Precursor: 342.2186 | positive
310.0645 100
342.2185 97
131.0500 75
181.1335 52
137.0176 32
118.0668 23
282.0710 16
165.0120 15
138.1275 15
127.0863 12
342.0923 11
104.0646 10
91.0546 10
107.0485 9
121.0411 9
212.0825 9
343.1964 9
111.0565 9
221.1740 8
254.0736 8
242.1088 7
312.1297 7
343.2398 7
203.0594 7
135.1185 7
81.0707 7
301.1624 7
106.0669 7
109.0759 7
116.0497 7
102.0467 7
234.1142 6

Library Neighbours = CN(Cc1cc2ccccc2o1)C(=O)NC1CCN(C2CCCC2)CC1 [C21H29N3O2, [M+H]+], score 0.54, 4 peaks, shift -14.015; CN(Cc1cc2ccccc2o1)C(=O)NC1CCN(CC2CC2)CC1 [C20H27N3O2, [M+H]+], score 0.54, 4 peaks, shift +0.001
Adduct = [M+H]+
Candidate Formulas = C20H27N3O2 (+2.9 ppm), C14H29F2N3O4 (-3.8 ppm), C16H33ClFNO3 (-5.8 ppm); 28 CHNOPSFCl formulas within 10 ppm
Formula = C20H27N3O2
Fragments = 181.1335 C10H17N2O+; 127.0863 C6H11N2O+; 118.0668 C8H8N+
Smiles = CC(C)c1cc(C(=O)N(C)C2CCN(Cc3ccccc3)CC2)no1
Instrument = Bruker timsTOF Pro 2
Collision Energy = 20/40/60 eV combined
